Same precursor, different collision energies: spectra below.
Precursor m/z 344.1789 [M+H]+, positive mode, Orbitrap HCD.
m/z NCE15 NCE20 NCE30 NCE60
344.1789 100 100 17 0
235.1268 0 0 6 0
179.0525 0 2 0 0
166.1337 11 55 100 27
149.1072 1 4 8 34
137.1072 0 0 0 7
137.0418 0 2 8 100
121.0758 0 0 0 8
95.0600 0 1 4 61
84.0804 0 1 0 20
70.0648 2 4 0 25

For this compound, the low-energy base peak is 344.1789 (C19H26N3OS+) and the high-energy base peak is 137.0418 (C8H9S+).
What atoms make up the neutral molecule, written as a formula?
C19H25N3OS
Propose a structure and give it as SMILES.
CSc1ccc(CCC(=O)N2CCCC(c3cnn(C)c3)C2)cc1
